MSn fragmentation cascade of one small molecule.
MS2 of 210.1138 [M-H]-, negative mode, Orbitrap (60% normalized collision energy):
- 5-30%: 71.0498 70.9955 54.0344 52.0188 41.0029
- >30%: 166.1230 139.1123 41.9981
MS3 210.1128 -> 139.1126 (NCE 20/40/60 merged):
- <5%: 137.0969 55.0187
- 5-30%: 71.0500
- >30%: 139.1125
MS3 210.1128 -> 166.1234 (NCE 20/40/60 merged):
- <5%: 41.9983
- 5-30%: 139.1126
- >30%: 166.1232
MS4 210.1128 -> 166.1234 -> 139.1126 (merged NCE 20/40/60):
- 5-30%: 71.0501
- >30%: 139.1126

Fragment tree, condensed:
C11H16NO3- -(C2HNO2)-> C9H15O-
C11H16NO3- -(CO2)-> C10H16NO- -(CHN)-> C9H15O-
Elemental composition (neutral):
C11H17NO3
Known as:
1-cyclohexanecarbonylazetidine-3-carboxylic acid
SMILES:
O=C(O)C1CN(C(=O)C2CCCCC2)C1
